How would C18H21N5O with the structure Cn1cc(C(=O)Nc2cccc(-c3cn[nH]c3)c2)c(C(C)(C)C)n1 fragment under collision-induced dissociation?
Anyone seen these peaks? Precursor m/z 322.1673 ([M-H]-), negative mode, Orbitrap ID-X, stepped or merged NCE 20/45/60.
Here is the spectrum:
41.9982 (3%)
157.0407 (8%)
157.0646 (3%)
158.0724 (4%)
184.0515 (47%)
292.1211 (4%)
306.1370 (3%)
322.1674 (100%)
